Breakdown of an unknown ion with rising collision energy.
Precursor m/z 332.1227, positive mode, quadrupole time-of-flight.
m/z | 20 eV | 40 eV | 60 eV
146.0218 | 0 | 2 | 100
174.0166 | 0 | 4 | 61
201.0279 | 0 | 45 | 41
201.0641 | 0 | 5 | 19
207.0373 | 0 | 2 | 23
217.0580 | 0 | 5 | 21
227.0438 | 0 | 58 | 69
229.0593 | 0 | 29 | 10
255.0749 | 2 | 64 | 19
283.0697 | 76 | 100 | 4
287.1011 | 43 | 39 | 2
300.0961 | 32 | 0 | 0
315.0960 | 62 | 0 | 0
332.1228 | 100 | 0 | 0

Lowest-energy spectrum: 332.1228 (C14H17F3N3O3+) on top. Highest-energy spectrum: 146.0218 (C6H3F3N+) on top.
1. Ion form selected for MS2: [M+H]+
2. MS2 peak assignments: 315.0960 C14H14F3N2O3+; 300.0961 C13H13F3N3O2+; 287.1011 C13H14F3N2O2+; 283.0697 C13H10F3N2O2+; 255.0749 C12H10F3N2O+; 229.0593 C10H8F3N2O+; 227.0438 C10H6F3N2O+; 217.0580 C9H8F3N2O+
3. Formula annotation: C14H16F3N3O3
4. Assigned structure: c1(C(F)(F)F)ccc(C(=O)OC)c(N2CCCC(C(N)=O)C2)n1
5. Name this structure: methyl 2-(3-carbamoylpiperidin-1-yl)-6-(trifluoromethyl)pyridine-3-carboxylate
